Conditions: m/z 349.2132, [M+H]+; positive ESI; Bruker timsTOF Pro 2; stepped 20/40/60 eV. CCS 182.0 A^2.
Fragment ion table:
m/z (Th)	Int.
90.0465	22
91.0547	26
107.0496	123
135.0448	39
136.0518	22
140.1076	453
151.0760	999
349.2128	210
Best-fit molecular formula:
C19H28N2O4
SMILES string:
c1(OC)cc(CN(C)C(=O)C(C)N2CC(O)(C3CC3)C2)ccc1OC
